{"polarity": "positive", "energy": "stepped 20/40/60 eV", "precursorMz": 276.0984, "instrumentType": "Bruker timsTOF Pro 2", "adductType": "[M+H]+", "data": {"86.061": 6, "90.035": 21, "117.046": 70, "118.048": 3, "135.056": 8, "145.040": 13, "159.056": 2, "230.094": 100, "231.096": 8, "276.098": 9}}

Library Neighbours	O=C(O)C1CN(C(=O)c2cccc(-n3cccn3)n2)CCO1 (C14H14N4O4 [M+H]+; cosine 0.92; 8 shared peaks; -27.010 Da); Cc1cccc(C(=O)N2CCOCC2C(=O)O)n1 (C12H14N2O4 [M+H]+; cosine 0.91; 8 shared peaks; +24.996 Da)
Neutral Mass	275.0906
Candidate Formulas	C6H19ClN5O3P (-1.0 ppm), C13H13N3O4 (+1.9 ppm), C10H20ClF2NOS (-4.0 ppm), C8H14ClN7O2 (+5.0 ppm); 30 CHNOPSFCl formulas within 10 ppm
Formula	C13H13N3O4
Fragments	230.094 C12H12N3O2+, 145.040 C8H5N2O+, 135.056 C7H7N2O+, 117.046 C7H5N2+, 90.035 C6H4N+
Rdbe	9
Smiles	C(=O)(c1ccc(C#N)c(C)n1)N1CCOCC1C(=O)O
